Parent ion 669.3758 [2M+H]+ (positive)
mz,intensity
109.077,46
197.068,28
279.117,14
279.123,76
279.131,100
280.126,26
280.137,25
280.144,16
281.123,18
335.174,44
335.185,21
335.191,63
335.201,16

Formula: C17H26N4OS
Smiles: Cc1ccc(CNC(=O)NC(C)c2cn(C(C)(C)C)nc2C)s1
Instrument: Bruker timsTOF Pro 2
Collision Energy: 40 eV
